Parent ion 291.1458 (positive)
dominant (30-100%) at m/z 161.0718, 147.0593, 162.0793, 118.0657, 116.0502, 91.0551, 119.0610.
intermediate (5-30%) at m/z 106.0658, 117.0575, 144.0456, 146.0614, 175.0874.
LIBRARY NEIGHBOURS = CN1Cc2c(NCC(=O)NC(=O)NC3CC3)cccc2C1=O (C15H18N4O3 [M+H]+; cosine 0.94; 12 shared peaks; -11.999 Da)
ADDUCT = [M+H]+
FORMULA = C14H18N4O3
FRAGMENTS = 162.0793 C9H10N2O+; 161.0718 C9H9N2O+; 118.0657 C8H8N+
SMILES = CCNC(=O)NC(=O)CNc1cccc2c1CN(C)C2=O
INSTRUMENT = Bruker timsTOF Pro 2
COLLISION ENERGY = 60 eV
CCS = 173.5
